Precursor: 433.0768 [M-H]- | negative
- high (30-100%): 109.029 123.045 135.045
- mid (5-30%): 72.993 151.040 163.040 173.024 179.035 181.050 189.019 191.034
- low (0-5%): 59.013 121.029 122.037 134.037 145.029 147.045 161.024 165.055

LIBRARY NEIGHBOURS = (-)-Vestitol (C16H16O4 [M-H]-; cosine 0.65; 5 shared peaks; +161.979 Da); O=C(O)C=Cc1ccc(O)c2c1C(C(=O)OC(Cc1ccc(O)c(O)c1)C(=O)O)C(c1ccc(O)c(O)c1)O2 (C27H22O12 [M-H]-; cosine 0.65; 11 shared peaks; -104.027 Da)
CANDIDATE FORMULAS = C23H8F2N8 (+0.2 ppm), C20H18O11 (-1.9 ppm), C18H18ClF3N2O5 (-3.6 ppm), C14H22ClF2N2O7P (+4.5 ppm); 161 CHNOPSFCl formulas within 5 ppm
FORMULA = C20H18O11
FRAGMENTS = 191.034 C10H7O4-, 189.019 C10H5O4-, 181.050 C9H9O4-, 179.035 C9H7O4-, 135.045 C8H7O2-, 123.045 C7H7O2-, 109.029 C6H5O2-, 72.993 C2HO3-
DIAGNOSTIC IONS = 179.035 = caffeate; 163.040 = coumarate
NP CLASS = Shikimates and Phenylpropanoids / Phenylpropanoids (C6-C3) / Cinnamic acids and derivatives
NAME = Fukinolic acid
SMILES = O=C(C=Cc1ccc(O)c(O)c1)OC(C(=O)O)C(O)(Cc1ccc(O)c(O)c1)C(=O)O
INSTRUMENT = Orbitrap ID-X
COLLISION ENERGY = 60% (normalized)
